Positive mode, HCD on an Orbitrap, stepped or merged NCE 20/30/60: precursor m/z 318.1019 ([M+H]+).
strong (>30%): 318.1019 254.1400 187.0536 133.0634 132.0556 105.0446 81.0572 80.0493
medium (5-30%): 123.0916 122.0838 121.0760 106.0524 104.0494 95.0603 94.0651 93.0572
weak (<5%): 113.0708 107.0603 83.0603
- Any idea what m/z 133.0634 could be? C7H7N3+
- Neutral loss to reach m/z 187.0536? C7H5N3
- Deduce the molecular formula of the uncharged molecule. C14H15N5O2S
- Anyone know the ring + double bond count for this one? 10
- Moieties: aniline nitrogen; sulfonamide; benzene ring; pyrazole
- Annotation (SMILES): Cn1nc(C2CC2)cc1S(=O)(=O)Nc1cccc2[nH]ncc12
